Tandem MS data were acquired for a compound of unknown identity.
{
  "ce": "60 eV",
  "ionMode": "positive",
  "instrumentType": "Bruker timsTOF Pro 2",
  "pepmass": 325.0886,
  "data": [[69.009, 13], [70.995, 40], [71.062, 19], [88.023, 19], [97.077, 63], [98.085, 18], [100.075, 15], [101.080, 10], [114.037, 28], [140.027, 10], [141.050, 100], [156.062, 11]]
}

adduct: [M+H]+
neutral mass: 324.0827
fragments: 140.027 C5H6N3S+, 69.009 C2HN2O+
formula: C12H16N6OS2
rdbe: 8
smiles: CN(C)c1nc(CNC(=O)Nc2nnc(C3CC3)s2)cs1
